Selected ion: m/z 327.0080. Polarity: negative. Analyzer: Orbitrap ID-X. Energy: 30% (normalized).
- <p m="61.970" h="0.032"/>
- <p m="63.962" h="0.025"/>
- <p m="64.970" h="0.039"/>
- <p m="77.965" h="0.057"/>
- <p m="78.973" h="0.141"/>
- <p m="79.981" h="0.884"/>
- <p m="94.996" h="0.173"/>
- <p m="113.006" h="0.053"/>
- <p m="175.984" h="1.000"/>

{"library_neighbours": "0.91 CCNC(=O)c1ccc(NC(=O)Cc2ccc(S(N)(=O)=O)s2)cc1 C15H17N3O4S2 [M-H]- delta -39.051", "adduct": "[M-H]-", "formula": "C10H11F3N2O3S2", "rdbe": "5", "smiles": "NS(=O)(=O)c1ccc(CC(=O)NC2(C(F)(F)F)CC2)s1"}
